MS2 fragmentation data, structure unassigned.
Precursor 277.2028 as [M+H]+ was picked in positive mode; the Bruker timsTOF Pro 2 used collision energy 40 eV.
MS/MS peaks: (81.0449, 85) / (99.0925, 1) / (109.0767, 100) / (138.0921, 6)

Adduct [M+H]+ -> M = 277.2028 - 1.0073 = 276.1955 Da
Searched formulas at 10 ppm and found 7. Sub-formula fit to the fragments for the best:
C15H24N4O +1.9 ppm, 100%
C12H25FN4O2 -2.3 ppm, 56%
C13H29N2O2P -4.1 ppm, 1%
C14H29ClN2O -4.8 ppm, 1%
C8H21FN10 +7.4 ppm, 97%
C8H21FN10 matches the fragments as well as C15H24N4O; still, the formula is C15H24N4O (+1.9 ppm, RDBE 6).
Product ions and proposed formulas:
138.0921 C8H12NO+, loss of C7H13N3
109.0767 C6H9N2+, loss of C9H16N2O
81.0449 C4H5N2+, loss of C11H20N2O
Cleavage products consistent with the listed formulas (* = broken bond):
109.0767 *Cc1ccnn1CC
Identity: 1-cyclopropanecarbonyl-4-[(1-ethyl-1H-pyrazol-5-yl)methyl]-1,4-diazepane, C15H24N4O, structure CCn1nccc1CN1CCCN(C(=O)C2CC2)CC1.
